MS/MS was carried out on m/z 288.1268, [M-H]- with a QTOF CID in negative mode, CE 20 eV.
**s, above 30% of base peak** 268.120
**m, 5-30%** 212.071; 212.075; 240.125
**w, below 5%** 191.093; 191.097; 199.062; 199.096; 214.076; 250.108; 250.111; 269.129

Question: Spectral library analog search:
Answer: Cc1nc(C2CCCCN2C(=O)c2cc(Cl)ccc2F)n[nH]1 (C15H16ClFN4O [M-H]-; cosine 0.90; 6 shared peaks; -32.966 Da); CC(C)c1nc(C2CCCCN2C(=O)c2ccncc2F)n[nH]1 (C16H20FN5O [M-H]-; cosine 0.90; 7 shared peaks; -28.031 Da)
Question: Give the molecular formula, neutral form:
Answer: C14H16FN5O
Question: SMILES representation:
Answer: Cc1nc(C2CCCCN2C(=O)c2ccncc2F)n[nH]1
Question: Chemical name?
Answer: 3-fluoro-4-[2-(5-methyl-1H-1,2,4-triazol-3-yl)piperidine-1-carbonyl]pyridine
